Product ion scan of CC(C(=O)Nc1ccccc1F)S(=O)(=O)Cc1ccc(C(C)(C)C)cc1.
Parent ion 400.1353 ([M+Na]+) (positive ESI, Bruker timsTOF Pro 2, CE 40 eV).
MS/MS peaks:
strong (>30%): 147.117 [C11H15+]
medium (5-30%): 105.070 117.070 [C9H9+] 119.086 [C9H11+] 132.094 [C10H12+]
weak (<5%): 169.051 189.057
